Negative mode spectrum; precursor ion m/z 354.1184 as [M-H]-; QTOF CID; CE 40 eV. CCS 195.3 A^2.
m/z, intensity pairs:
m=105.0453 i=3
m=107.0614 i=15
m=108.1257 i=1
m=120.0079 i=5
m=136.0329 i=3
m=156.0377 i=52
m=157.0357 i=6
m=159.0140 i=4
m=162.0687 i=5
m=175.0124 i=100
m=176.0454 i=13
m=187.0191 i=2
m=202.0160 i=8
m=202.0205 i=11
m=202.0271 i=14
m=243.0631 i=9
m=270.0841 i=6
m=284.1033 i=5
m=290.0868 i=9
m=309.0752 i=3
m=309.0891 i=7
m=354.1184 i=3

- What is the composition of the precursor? C15H15F3N5O2-
- Write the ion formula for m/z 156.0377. C6H4F2N3-
- Give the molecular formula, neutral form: C15H16F3N5O2
- Calculate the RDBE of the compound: 9
- Which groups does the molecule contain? amide; pyrazole; pyrimidine; trifluoromethyl
- Deduced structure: c1(CNC(=O)c2n[nH]c3c2CC(C)OC3C)ncc(C(F)(F)F)cn1
